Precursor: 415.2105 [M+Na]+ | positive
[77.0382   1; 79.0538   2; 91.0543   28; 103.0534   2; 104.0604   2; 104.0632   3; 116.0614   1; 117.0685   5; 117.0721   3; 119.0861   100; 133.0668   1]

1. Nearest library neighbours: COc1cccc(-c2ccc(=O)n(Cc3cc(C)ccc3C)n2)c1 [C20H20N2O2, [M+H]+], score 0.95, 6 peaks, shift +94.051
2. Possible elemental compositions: C23H28N4O2 (+0.1 ppm), C19H33FO7 (+0.6 ppm), C10H27F3N10O3 (-1.8 ppm), C20H29F5N2 (-9.7 ppm), C26H32OS (+9.9 ppm); 56 CHNOPSFCl formulas within 10 ppm
3. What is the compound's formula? C23H28N4O2
4. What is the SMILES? COc1ccc2c(c1)C1(CC1)CN(C(=O)NC1CCN(c3ccccn3)CC1)C2
5. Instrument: Bruker timsTOF Pro 2
6. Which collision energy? 60 eV
7. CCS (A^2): 201.4
